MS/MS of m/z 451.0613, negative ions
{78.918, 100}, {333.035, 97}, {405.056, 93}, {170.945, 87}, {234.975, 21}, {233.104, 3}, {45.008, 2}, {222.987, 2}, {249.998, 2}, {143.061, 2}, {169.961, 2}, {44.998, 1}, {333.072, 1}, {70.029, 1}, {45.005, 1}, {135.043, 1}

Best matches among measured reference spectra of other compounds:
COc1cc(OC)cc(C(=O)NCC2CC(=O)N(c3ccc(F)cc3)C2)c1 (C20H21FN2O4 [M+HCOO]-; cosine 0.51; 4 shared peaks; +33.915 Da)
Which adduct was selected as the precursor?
[M+HCOO]-
State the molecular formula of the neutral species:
C17H19BrN4O3
Formula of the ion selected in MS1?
C18H20BrN4O5-
Key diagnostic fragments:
78.918 = bromide
Which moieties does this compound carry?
amide, benzene ring, pyrazole, aryl bromide
SMILES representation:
CC(Oc1ccc(Br)cc1)C(=O)Nc1cnn(CC(=O)NC2CC2)c1
MS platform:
Orbitrap ID-X, MSn scans merged into one pseudo-MS2
CE:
stepped or merged NCE 15/20/40/60
